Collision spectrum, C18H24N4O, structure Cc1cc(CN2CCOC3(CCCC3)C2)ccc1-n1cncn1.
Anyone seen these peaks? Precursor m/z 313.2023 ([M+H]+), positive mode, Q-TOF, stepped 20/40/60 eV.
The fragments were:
strong (>30%): 118.066 [C8H8N+] 172.088 [C10H10N3+] 313.203 [C18H25N4O+]
medium (5-30%): 91.055 [C7H7+] 117.058 [C8H7N+] 145.077
weak (<5%): 116.050 [C8H6N+]
CCS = 181.8
